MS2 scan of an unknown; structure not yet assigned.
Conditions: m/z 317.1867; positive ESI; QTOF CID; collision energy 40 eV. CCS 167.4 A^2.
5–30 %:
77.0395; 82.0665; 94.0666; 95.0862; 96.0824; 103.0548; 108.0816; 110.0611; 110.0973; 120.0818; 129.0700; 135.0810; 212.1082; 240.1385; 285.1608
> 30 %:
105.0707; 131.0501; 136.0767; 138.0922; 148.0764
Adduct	[M+H]+
Neutral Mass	316.1787
Fragments	148.0764 C9H10NO+; 138.0922 C8H12NO+; 136.0767 C8H10NO+; 131.0501 C9H7O+; 105.0707 C8H9+
Formula	C18H24N2O3
Rdbe	8
Smiles	COCc1cccc(CC(=O)NC2CCC(=O)NC23CCC3)c1
